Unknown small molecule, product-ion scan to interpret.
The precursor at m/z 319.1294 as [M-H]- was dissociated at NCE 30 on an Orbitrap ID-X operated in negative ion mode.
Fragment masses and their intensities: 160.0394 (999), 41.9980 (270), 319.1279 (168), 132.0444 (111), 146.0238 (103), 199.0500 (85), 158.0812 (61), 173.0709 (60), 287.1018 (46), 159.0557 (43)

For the [M-H]- case the neutral comes to 319.1294 + 1.0073 = 320.1367 Da.
23 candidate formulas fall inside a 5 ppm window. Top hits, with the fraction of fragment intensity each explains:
C16H20N2O5 -1.7 ppm, 100%
C8H22ClFN6O4 -2.6 ppm, 69%
C9H17FN8O4 +3.1 ppm, 33%
Most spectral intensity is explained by C16H20N2O5; it sits at -1.7 ppm with RDBE 8.
Assigned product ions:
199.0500 C11H7N2O2-, loss of C5H12O3
173.0709 C10H9N2O-, loss of C6H10O4
160.0394 C9H6NO2-, loss of C7H13NO3
158.0812 C7H12NO3-, loss of C9H7NO2
146.0238 C8H4NO2-, loss of C8H15NO3
132.0444 C8H6NO-, loss of C8H13NO4
41.9980 CNO-, loss of C15H19NO4; cyanate
The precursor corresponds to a C16H20N2O5 species with structure COCCC(C)(O)CNC(=O)CN1C(=O)c2ccccc2C1=O.
